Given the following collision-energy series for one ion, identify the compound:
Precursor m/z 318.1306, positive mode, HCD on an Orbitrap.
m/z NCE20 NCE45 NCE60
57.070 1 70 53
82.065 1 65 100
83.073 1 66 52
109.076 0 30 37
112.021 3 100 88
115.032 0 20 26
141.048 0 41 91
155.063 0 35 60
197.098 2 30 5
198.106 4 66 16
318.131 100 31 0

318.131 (C13H24N3O2S2+) is most intense at low collision energy but is overtaken by 82.065 (C5H8N+) at high collision energy.
- Ionization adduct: [M+H]+
- Major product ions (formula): 198.106 C9H16N3S+; 197.098 C9H15N3S+; 155.063 C7H11N2S+; 141.048 C6H9N2S+; 115.032 C4H7N2S+; 112.021 C5H6NS+; 83.073 C5H9N+; 82.065 C5H8N+
- Composition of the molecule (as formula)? C13H23N3O2S2
- Identify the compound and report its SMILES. CCCCS(=O)(=O)N1CCC(c2nnc(CC)s2)CC1
